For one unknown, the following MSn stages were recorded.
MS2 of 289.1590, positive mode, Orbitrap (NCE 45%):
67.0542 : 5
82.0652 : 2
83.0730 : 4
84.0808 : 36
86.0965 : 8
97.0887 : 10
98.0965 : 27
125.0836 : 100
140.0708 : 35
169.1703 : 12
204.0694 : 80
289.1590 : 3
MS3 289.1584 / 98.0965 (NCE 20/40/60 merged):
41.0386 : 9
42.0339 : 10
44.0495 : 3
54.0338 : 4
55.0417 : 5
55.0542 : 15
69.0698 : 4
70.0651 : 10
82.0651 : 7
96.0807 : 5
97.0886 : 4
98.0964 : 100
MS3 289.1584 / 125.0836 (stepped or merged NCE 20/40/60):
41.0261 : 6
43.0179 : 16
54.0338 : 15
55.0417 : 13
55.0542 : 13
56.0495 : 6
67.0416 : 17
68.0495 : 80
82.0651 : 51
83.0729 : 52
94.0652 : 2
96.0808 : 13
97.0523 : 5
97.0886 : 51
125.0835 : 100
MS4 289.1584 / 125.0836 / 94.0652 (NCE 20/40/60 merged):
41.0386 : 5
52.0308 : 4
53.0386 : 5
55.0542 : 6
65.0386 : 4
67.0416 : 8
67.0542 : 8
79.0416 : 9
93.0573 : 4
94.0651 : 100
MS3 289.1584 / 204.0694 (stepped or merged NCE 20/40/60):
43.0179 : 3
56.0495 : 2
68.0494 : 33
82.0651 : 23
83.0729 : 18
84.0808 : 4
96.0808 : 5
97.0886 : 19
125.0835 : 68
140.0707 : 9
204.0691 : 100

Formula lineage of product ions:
C13H25N2O3S+, minus C7H13NO3S gives C6H12N+
C13H25N2O3S+, minus C6H14NO2S gives C7H11NO+, minus CH3O gives C6H8N+
C13H25N2O3S+, minus C5H11N gives C8H14NO3S+
Which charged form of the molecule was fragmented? [M+H]+. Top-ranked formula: C13H24N2O3S. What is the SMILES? CS(=O)(=O)CC(=O)N1CCCC1CN1CCCCC1.
